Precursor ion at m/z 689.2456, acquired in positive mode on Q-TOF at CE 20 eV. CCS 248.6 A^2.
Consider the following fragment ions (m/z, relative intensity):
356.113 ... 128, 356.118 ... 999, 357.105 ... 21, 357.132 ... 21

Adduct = [2M+Na]+
Formula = C17H17F2N3O2
